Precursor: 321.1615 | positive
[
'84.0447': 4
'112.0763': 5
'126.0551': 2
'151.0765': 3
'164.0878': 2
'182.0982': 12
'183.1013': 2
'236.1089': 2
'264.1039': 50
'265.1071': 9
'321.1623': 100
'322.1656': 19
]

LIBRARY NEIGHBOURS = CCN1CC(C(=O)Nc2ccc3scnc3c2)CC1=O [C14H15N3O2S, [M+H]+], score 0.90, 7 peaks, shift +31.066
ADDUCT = [M+H]+
FORMULA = C17H21FN2O3
FRAGMENTS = 264.1039 C14H15FNO3+, 182.0982 C10H13FNO+, 112.0763 C6H10NO+
SMILES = CCN1CC(C(=O)N2CCOC(c3cccc(F)c3)C2)CC1=O
INSTRUMENT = Bruker timsTOF Pro 2
COLLISION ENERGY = stepped 20/40/60 eV
CCS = 176.6
